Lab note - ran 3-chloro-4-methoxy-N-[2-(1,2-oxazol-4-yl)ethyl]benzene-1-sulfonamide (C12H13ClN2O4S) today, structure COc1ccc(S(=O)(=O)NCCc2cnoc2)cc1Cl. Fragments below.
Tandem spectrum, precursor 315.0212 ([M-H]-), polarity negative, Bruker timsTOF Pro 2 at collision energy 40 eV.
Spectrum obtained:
strong (>30%): 140.999 204.961 219.984
medium (5-30%): 125.988 189.950
weak (<5%): 105.022 141.983 217.969
